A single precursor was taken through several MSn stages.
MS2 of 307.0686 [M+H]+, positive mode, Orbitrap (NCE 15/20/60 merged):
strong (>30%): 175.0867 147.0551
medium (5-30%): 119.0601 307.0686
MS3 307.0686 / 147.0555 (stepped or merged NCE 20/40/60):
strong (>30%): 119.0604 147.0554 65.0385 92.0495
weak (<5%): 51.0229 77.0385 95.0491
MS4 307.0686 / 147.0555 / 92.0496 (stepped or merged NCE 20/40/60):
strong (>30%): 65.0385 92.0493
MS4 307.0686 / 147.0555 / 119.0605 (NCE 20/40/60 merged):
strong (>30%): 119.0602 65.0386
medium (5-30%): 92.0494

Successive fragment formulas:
C13H15N4OS2+, minus C5H8N2S2 gives C8H7N2O+, minus C2HNO gives C6H6N+
C13H15N4OS2+, minus C5H8N2S2 gives C8H7N2O+, minus CO gives C7H7N2+
Question: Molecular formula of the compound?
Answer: C13H14N4OS2
Question: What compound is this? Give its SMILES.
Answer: Cc1nnc(SCCCn2c(=O)[nH]c3ccccc32)s1
